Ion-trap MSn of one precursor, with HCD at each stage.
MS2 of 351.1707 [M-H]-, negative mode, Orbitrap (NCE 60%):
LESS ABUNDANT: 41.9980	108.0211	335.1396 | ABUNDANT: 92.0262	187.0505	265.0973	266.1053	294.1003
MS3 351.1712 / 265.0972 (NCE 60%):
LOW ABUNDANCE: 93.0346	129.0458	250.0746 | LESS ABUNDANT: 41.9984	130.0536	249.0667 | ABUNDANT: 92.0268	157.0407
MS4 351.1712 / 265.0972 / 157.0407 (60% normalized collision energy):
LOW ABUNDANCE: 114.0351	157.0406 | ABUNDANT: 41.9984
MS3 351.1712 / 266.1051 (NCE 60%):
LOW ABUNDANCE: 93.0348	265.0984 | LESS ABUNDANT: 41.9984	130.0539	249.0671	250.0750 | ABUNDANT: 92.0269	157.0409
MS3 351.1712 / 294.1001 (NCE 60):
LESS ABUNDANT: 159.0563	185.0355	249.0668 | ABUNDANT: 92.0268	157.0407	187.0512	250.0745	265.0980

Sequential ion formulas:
C21H23N2O3-, minus C5H10O gives C16H13N2O2-, minus C7H8O gives C9H5N2O-
C21H23N2O3-, minus C5H9O gives C16H14N2O2-
C21H23N2O3-, minus C4H9 gives C17H14N2O3-
1. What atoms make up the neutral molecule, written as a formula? C21H24N2O3
2. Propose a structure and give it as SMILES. O(C)c1cccc(C(=O)Nc2ccc3c(c2)CCC(=O)N3CC(C)C)c1
